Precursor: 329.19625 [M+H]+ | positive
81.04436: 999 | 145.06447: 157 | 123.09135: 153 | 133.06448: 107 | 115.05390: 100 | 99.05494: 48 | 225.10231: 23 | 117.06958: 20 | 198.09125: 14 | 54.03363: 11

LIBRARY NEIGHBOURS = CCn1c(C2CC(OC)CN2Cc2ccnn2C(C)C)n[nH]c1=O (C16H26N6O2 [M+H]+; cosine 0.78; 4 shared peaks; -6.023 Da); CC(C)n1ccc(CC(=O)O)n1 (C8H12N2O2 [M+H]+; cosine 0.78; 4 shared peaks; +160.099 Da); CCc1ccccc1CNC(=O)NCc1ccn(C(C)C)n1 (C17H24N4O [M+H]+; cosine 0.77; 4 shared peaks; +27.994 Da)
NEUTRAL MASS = 328.1899
FORMULA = C18H24N4O2
SMILES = COc1cccc2c1CCC2(N)C(=O)NCc1ccn(C(C)C)n1
NAME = 1-amino-4-methoxy-N-{[1-(propan-2-yl)-1H-pyrazol-3-yl]methyl}-2,3-dihydro-1H-indene-1-carboxamide
INSTRUMENT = Orbitrap ID-X
COLLISION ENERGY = 60% (normalized)
